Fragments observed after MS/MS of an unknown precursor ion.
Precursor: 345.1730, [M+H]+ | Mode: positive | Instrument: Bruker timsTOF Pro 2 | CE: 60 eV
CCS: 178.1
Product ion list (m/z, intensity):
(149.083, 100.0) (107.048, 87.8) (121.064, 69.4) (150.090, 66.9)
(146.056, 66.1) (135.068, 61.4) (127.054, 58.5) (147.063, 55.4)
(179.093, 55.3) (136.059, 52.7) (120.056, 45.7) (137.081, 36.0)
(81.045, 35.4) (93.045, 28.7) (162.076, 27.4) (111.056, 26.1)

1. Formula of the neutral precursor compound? C18H21FN4O2
2. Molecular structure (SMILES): OC1CC(c2cccc(F)c2)N(c2ccnc(N3CCOCC3)n2)C1
